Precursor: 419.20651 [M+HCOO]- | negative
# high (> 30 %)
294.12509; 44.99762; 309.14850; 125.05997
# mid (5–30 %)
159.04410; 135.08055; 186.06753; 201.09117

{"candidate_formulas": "C12H28F2N6O5 (-1.6 ppm), C12H32Cl2N8O (+1.9 ppm), C11H32ClN8O2P (+2.3 ppm), C22H30O5 (-2.7 ppm), C17H34Cl2F2N2 (+4.3 ppm); 26 CHNOPSFCl formulas within 5 ppm", "formula": "C22H30O5", "precursor_ion": "C23H31O7-", "fragments": "309.14850 C20H21O3-; 294.12509 C19H18O3-; 159.04410 C10H7O2-; 135.08055 C9H11O-; 125.05997 C7H9O2-", "name": "methylprednisolone", "smiles": "CC1CC2C(C(O)CC3(C)C2CCC3(O)C(=O)CO)C2(C)C=CC(=O)C=C12", "instrument": "Orbitrap ID-X", "collision_energy": "NCE 60%"}
